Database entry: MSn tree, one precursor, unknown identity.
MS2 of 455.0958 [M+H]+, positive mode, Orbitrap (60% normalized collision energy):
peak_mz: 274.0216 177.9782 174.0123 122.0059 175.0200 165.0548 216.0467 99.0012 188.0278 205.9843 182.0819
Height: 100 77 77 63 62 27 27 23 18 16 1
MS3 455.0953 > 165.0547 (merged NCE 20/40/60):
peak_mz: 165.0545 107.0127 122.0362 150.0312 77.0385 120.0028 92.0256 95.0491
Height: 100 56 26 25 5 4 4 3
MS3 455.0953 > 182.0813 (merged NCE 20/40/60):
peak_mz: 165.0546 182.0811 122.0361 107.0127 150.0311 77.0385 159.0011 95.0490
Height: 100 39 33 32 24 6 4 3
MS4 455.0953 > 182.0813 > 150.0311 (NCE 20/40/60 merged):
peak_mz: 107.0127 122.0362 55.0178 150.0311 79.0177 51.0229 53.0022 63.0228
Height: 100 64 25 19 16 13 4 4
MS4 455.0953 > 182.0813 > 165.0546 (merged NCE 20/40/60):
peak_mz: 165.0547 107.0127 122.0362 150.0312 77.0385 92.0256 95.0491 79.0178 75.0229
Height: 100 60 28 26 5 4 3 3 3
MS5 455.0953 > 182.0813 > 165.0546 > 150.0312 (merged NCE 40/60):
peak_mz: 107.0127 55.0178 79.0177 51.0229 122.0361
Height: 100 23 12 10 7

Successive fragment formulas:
C20H19N6O3S2+ -(C11H10N6S2)-> C9H9O3+
C20H19N6O3S2+ -(C11H7N5S2)-> C9H12NO3+ -(CH6N)-> C8H6O3+
C20H19N6O3S2+ -(C11H7N5S2)-> C9H12NO3+ -(H3N)-> C9H9O3+ -(CH3)-> C8H6O3+
Formula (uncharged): C20H18N6O3S2. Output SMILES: COc1cccc(OC)c1C(=O)NC(=S)Nc1cccc(-c2nn3c(C)nnc3s2)c1.
